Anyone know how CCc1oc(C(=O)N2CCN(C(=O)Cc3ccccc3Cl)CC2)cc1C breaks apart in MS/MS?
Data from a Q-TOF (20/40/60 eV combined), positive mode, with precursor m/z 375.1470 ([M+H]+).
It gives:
137.0602   100 [C8H9O2+], 223.1446   19 [C12H19N2O2+], 125.0155   19 [C7H6Cl+], 375.1467   13 [C20H24ClN2O3+], 113.0712   10 [C5H9N2O+], 265.0742   5 [C13H14ClN2O2+], 81.0699   5 [C6H9+], 79.0541   3 [C6H7+]
